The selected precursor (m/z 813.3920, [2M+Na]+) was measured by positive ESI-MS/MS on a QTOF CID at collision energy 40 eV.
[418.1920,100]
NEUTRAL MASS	395.2009
FORMULA	C23H26FN3O2
